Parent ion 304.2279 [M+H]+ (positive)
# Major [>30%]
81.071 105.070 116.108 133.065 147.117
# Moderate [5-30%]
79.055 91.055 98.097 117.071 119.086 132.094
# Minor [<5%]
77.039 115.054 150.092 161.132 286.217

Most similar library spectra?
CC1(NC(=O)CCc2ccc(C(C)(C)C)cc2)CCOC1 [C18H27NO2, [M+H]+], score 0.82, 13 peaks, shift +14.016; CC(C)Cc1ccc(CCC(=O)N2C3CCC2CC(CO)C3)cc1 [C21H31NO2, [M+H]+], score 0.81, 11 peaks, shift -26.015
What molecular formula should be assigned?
C19H29NO2
Key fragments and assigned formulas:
147.117 C11H15+; 133.065 C9H9O+; 132.094 C10H12+; 116.108 C6H14NO+; 105.070 C8H9+; 98.097 C6H12N+; 81.071 C6H9+; 79.055 C6H7+
Do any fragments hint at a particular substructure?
91.055 = benzyl/tropylium
Identify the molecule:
3-(4-tert-butylphenyl)-N-[2-(hydroxymethyl)cyclopentyl]propanamide
Compound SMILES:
CC(C)(C)c1ccc(CCC(=O)NC2CCCC2CO)cc1
Instrument:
Bruker timsTOF Pro 2
Which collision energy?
40 eV
Collision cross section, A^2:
174.3
